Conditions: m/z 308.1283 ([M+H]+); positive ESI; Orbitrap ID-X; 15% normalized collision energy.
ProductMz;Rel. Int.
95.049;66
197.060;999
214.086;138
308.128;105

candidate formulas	C10H19FN5O3P (+0.2 ppm), C19H17NO3 (+0.6 ppm), C17H19F2NS (+1.3 ppm), C6H20Cl2FN9 (+2.4 ppm), C13H18N5O2P (+3.9 ppm); 20 CHNOPSFCl formulas within 5 ppm
formula	C19H17NO3
smiles	O=C(NCCc1ccoc1)c1ccc(Oc2ccccc2)cc1
